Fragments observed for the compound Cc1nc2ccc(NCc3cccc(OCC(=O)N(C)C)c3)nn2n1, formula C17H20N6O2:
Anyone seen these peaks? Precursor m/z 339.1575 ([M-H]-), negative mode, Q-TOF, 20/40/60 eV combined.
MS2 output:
339.1572 ... 54 (C17H19N6O2-), 312.1469 ... 2, 294.1001 ... 59 (C15H12N5O2-), 266.1052 ... 7 (C14H12N5O-), 252.0887 ... 22 (C13H10N5O-), 209.0598 ... 3, 208.0530 ... 3, 160.0404 ... 12 (C9H6NO2-), 148.0631 ... 12 (C6H6N5-), 133.0519 ... 100 (C6H5N4-), 118.0289 ... 12 (C7H4NO-), 106.0412 ... 12, 105.0469 ... 3, 92.0273 ... 4, 89.0143 ... 2
